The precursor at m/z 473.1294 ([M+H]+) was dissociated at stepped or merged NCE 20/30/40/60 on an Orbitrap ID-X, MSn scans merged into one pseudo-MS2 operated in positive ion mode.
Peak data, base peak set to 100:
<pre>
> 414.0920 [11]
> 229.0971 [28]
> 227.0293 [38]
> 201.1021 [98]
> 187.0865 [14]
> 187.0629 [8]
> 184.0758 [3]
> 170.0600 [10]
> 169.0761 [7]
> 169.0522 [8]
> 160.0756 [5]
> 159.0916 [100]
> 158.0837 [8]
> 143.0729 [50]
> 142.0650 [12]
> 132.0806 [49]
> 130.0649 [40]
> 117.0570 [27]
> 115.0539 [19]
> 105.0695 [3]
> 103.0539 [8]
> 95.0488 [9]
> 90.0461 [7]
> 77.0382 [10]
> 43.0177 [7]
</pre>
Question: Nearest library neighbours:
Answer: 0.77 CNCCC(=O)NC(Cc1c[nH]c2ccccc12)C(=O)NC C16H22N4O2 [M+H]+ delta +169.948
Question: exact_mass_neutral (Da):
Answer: 472.1222
Question: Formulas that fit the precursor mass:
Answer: C22H18F6N2O3 (-0.1 ppm), C22H19ClF2N6O2 (-1.0 ppm), C19H27F3O6S2 (+4.3 ppm); 200 CHNOPSFCl formulas within 5 ppm
Question: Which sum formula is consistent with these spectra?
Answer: C22H18F6N2O3
Question: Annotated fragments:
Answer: 201.1021 C12H13N2O+; 159.0916 C10H11N2+; 143.0729 C10H9N+; 132.0806 C9H10N+; 130.0649 C9H8N+
Question: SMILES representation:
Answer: CC(=O)NC(Cc1c[nH]c2ccccc12)C(=O)OCc1cc(C(F)(F)F)cc(C(F)(F)F)c1
